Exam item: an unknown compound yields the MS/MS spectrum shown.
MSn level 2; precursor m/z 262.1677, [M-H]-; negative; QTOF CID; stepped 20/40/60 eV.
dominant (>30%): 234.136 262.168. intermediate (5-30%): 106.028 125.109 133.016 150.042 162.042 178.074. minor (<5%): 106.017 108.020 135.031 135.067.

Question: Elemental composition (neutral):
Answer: C13H21N5O
Question: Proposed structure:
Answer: CCC(CC)CN(CC)c1nc(=O)c2cn[nH]c2[nH]1
